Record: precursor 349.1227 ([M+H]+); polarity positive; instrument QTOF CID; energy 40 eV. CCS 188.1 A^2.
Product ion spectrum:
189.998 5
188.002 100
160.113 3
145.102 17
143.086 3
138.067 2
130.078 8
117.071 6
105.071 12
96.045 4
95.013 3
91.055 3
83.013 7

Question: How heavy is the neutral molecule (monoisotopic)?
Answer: 348.1144
Question: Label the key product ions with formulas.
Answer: 188.002 C6H6NO4S+, 145.102 C11H13+, 105.071 C8H9+
Question: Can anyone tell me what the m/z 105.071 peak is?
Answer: C8H9+
Question: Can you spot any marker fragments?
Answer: 91.055 = benzyl/tropylium
Question: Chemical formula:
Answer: C17H20N2O4S
Question: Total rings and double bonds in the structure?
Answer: 9
Question: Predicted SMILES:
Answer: CNS(=O)(=O)c1cc(C(=O)N2CCC(c3ccccc3C)C2)co1
